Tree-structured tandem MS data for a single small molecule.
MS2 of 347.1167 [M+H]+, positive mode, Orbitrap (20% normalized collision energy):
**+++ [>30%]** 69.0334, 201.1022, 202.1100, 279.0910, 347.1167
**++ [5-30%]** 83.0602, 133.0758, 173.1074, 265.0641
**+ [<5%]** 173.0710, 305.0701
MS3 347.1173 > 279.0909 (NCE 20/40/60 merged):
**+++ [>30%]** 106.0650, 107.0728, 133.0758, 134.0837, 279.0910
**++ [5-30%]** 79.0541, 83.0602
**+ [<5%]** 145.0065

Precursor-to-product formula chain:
C16H19N4O3S+ -(C4H4O)-> C12H15N4O2S+
{"formula": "C16H18N4O3S", "smiles": "Cn1cc(S(=O)(=O)Nc2ccc3c(c2)N(C(=O)C2CC2)CC3)cn1"}
